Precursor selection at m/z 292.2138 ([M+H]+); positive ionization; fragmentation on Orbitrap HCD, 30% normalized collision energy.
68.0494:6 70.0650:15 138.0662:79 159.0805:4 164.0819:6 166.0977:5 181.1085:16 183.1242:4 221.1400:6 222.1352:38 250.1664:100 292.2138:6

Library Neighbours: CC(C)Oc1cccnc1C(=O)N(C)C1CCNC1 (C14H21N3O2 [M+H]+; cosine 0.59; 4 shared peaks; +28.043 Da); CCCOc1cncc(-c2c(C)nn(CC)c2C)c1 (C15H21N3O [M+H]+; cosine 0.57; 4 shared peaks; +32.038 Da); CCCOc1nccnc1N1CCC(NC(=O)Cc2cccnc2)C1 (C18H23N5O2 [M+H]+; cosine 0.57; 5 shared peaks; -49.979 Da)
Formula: C15H25N5O
Fragments: 250.1664 C12H20N5O+, 222.1352 C10H16N5O+, 138.0662 C6H8N3O+
Smiles: CC(C)Oc1cc(N2CCN(C3CCNC3)CC2)ncn1
